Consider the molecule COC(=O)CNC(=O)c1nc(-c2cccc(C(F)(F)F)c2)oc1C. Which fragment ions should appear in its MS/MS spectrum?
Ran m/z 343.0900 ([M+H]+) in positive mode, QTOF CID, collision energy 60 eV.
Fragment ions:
212.0325 12 C10H5F3NO+
184.0378 100 C9H5F3N+
157.0269 15
145.0273 2
137.0205 3
134.0408 6
